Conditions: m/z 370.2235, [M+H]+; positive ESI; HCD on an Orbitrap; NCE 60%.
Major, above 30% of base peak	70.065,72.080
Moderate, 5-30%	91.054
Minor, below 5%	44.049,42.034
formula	C20H27N5O2
groups	amide; tertiary amine; benzene ring; pyrrolidine; pyrazole
smiles	CN(C)CCn1ccc(NC(=O)C2CCCN2C(=O)Cc2ccccc2)n1
